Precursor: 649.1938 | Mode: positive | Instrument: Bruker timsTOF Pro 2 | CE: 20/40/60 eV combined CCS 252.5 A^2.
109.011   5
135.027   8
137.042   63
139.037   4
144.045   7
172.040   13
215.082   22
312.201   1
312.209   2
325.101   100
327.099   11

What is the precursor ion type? [2M+H]+
Formula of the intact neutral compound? C18H16N2O2S
Predicted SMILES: O=C(NCCSc1ccccc1)c1cc2ccccc2c(=O)[nH]1
